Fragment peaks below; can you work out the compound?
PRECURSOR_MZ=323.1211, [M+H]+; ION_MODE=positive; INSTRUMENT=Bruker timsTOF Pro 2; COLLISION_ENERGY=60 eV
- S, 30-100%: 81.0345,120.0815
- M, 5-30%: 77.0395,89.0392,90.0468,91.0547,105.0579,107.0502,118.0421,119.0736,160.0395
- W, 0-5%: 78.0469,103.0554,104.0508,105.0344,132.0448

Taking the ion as [M+H]+, the neutral mass is 323.1211 - 1.0073 = 322.1138 Da.
Candidates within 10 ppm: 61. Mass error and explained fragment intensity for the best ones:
C11H14N8O4 +0.1 ppm, 100%
C16H16F2N2O3 +2.9 ppm, 100%
C12H15FN8S +4.3 ppm, 100%
C9H19FN8S2 -6.2 ppm, 100%
C16H16F2N2O3 and C11H14N8O4 tie on the fragments. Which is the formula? C16H16F2N2O3 (+2.9 ppm, RDBE 9).
Reading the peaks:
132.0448 C8H6NO+, loss of C8H11F2NO2
104.0508 C4H7FNO+, loss of C12H10FNO2
91.0547 C7H7+, loss of C9H10F2N2O3; benzyl/tropylium
90.0468 C7H6+, loss of C9H11F2N2O3
Fragment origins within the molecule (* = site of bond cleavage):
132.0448 *c1ccc(C(=O)NC)cc1
91.0547 *Cc1ccc(*)cc1
90.0468 *Cc1ccc(*)cc1
ID: CNC(=O)c1ccc(CN(Cc2ccco2)C(=O)C(F)F)cc1  FORMULA: C16H16F2N2O3
